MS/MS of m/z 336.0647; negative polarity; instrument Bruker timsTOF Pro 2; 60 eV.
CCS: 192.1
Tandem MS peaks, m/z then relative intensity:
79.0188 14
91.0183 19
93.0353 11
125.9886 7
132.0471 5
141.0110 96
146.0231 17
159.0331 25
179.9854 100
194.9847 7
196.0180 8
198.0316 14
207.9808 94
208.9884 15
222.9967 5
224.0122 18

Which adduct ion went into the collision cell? [M-H]-. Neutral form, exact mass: 337.0717. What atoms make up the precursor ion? C16H15ClNO5-. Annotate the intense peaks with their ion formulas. 196.0180 C9H7ClNO2-; 179.9854 C8H3ClNO2-; 159.0331 C9H5NO2-; 141.0110 C7H6ClO-; 125.9886 C6H3ClO-; 93.0353 C6H5O-; 91.0183 C6H3O-; 79.0188 C5H3O-. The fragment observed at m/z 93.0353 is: C6H5O-. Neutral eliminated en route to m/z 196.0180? C7H8O3. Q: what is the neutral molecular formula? C16H16ClNO5. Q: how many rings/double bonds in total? 9. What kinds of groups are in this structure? carboxylic acid; amide; methoxy; benzene ring; furan; aryl chloride. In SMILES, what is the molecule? COc1cc(C(=O)N(C)Cc2cc(C(=O)O)c(C)o2)ccc1Cl.
